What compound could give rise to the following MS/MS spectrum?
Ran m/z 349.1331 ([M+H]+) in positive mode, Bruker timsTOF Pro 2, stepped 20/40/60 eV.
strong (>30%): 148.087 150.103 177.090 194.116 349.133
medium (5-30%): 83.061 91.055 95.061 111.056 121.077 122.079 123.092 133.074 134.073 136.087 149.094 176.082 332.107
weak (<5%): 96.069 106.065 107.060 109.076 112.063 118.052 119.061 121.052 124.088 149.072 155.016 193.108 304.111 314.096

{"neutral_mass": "348.1256", "precursor_ion": "C16H21N4O3S+", "fragments": "150.103 C8H12N3+, 148.087 C8H10N3+, 133.074 C8H9N2+, 91.055 C7H7+, 83.061 C4H7N2+", "formula": "C16H20N4O3S", "rdbe": "9", "groups": "lactam; sulfonamide; benzene ring; pyrazole", "smiles": "Cc1cccc(S(=O)(=O)NC2CCC(=O)NC2c2ccnn2C)c1", "name": "3-methyl-N-[(2R,3R)-2-(1-methyl-1H-pyrazol-5-yl)-6-oxopiperidin-3-yl]benzene-1-sulfonamide"}
